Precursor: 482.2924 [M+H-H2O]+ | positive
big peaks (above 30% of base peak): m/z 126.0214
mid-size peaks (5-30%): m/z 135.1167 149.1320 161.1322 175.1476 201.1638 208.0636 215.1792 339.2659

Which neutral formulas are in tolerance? C24H43Cl2N7 (0.0 ppm), C26H45NO6S (-2.1 ppm), C22H38F5N5O2 (+2.2 ppm), C26H43ClFN3O3 (-4.0 ppm); 50 CHNOPSFCl formulas within 5 ppm. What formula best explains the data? C26H45NO6S. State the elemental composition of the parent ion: C26H44NO5S+. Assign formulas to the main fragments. 208.0636 C7H14NO4S+, 161.1322 C12H17+, 126.0214 C2H8NO3S+. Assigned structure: CC(CCC(=O)NCCS(=O)(=O)O)C1CCC2C3CCC4CC(O)CCC4(C)C3CC(O)C12C. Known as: Taurodeoxycholic acid. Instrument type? Orbitrap ID-X. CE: 30% (normalized).
